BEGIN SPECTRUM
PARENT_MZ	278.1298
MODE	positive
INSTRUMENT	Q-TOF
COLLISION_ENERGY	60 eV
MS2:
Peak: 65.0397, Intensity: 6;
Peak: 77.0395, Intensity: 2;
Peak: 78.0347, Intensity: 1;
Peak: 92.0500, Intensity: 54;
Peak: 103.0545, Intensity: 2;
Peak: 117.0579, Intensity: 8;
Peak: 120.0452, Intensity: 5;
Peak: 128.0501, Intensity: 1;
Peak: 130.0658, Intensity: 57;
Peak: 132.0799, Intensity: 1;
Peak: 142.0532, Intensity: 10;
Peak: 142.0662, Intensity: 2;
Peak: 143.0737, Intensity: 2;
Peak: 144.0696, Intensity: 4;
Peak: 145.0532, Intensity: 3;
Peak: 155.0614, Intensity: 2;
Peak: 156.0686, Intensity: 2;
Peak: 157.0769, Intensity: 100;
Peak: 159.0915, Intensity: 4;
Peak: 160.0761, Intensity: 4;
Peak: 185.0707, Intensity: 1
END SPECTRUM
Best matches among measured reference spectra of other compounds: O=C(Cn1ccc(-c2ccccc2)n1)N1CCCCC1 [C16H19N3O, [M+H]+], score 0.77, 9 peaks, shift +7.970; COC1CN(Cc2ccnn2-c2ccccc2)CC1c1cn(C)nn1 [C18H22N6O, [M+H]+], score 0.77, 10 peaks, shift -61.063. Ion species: [M+H]+. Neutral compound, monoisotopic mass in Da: 277.1215. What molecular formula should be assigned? C17H15N3O. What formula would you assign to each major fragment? 157.0769 C10H9N2+, 142.0532 C9H6N2+, 130.0658 C9H8N+, 120.0452 C7H6NO+, 92.0500 C6H6N+. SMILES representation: Cc1ccc(C(=O)Nc2ccc(C)c3ncccc23)cn1.
